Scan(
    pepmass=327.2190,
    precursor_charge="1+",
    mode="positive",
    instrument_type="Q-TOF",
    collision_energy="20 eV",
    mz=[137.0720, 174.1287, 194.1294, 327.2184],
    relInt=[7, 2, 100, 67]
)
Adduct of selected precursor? [M+H]+. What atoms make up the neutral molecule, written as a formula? C19H26N4O. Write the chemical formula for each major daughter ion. 194.1294 C10H16N3O+; 137.0720 C7H9N2O+. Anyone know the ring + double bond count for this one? 9. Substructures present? amide; tertiary amine; benzene ring; pyrazole. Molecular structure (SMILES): CC(C)c1[nH]ncc1C(=O)NCC(C)N1CCc2ccccc2C1.
